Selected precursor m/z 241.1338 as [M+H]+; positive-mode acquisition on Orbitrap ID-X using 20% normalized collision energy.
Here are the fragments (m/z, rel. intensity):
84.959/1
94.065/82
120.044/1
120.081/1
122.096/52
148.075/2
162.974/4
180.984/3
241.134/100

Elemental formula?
C15H16N2O
Major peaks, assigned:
122.096 C8H12N+; 94.065 C6H8N+
Best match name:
INH14
Putative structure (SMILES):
CCc1ccc(NC(=O)Nc2ccccc2)cc1
